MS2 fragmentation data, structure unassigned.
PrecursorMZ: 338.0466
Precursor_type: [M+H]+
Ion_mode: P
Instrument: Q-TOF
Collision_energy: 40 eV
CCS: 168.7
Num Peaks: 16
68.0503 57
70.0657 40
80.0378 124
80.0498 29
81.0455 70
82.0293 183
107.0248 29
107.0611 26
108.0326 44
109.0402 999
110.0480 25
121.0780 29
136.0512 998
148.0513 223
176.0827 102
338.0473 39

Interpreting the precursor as [M+H]+ gives M = 338.0466 - 1.0073, i.e. 337.0393 Da.
Of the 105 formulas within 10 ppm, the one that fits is C15H13Cl2N3O2 (+2.5 ppm, RDBE 10).
My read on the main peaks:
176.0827 C9H10N3O+, loss of C6H4Cl2O
148.0513 C7H6N3O+, loss of C8H8Cl2O
136.0512 C6H6N3O+, loss of C9H8Cl2O
109.0402 C5H5N2O+, loss of C10H9Cl2NO
82.0293 C4H4NO+, loss of C11H10Cl2N2O
81.0455 C4H5N2+, loss of C11H9Cl2NO2
80.0378 C4H4N2+, loss of C11H10Cl2NO2
Best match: 4-[3-(3,4-dichlorophenoxy)pyrrolidine-1-carbonyl]pyridazine (C15H13Cl2N3O2), SMILES O=C(c1ccnnc1)N1CCC(Oc2ccc(Cl)c(Cl)c2)C1
The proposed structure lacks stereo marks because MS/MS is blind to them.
